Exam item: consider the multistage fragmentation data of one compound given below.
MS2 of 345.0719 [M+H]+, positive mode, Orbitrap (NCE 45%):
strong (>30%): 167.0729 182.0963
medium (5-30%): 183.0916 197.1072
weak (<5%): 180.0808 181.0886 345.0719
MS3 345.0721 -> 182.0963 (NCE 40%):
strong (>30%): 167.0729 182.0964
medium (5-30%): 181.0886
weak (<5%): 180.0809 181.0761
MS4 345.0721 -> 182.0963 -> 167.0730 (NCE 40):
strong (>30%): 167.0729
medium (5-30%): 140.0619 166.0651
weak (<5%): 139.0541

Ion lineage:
C17H17N2O2S2+ -(C4H5NO2S2)-> C13H12N+ -(CH3)-> C12H9N+
1. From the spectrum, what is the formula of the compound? C17H16N2O2S2
2. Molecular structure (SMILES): Cc1cccc(-c2ncccc2CNS(=O)(=O)c2cccs2)c1
3. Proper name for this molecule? N-{[2-(3-METHYLPHENYL)PYRIDIN-3-YL]METHYL}THIOPHENE-2-SULFONAMIDE
